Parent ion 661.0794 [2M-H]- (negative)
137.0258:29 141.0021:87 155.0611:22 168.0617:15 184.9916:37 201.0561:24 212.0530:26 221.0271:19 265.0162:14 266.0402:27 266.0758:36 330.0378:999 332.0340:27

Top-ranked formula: C12H11F2N3O4S. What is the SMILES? O=C(O)c1ccc(S(=O)(=O)Nc2cnn(CC(F)F)c2)cc1. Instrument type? Bruker timsTOF Pro 2. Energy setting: stepped 20/40/60 eV. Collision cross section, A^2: 227.6.
